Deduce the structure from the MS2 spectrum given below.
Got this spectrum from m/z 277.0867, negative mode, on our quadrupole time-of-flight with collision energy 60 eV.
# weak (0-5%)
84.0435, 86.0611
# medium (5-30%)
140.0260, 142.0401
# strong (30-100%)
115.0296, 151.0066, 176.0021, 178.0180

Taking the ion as [M-H]-, the neutral mass is 277.0867 + 1.0073 = 278.0940 Da.
Exam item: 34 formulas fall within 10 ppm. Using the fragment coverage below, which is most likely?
C13H15ClN4O +1.9 ppm, 100%
C12H15N4O2P +2.6 ppm, 100%
C11H14N6OS -3.6 ppm, 100%
The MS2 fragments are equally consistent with C13H15ClN4O and with C12H15N4O2P; C13H15ClN4O is the formula (+1.9 ppm, RDBE 8).
Product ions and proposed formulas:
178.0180 C8H5ClN3-, loss of C5H9NO
176.0021 C8H3ClN3-, loss of C5H11NO
142.0401 C8H4N3-, loss of C5H10ClNO
140.0260 C8H2N3-, loss of C5H12ClNO
Proposed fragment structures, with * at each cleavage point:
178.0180 *Nc1ncnc2cc(Cl)ccc12
176.0021 *Nc1ncnc2cc(Cl)ccc12
142.0401 *Nc1ncnc2cc(*)ccc12
140.0260 *Nc1ncnc2cc(*)ccc12
Identified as CC(C)(CNc1ncnc2cc(Cl)ccc12)C(N)=O (molecular formula C13H15ClN4O).
